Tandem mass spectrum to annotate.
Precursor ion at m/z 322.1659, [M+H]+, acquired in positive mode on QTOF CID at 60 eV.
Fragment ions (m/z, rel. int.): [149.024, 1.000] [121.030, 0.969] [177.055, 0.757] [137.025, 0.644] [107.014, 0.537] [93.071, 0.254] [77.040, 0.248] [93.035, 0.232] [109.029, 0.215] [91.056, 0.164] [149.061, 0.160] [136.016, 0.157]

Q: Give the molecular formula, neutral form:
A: C17H23NO5
Q: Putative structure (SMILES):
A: CC(C)C(C)(CC(=O)O)NC(=O)c1ccc2c(c1)OCCCO2
Q: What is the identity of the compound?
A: 3-[(3,4-dihydro-2H-1,5-benzodioxepin-7-yl)formamido]-3,4-dimethylpentanoic acid
